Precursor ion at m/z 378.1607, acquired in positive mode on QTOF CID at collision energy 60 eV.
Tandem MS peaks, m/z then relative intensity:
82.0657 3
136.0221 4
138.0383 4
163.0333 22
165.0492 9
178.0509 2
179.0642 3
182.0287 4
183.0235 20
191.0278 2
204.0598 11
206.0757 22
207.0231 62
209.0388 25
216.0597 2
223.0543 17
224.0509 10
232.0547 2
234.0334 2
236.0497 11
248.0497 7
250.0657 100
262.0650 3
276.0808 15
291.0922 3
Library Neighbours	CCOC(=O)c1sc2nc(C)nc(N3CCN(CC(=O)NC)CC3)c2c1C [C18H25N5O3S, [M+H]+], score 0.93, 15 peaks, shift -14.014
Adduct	[M+H]+
Neutral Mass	377.1522
Formula	C17H23N5O3S
Precursor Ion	C17H24N5O3S+
Groups	ester; amide; tertiary amine; piperazine; thiophene; pyrimidine
Smiles	C(N)(=O)CN1CCN(c2nc(C)nc3sc(C(=O)OCC)c(C)c23)CC1
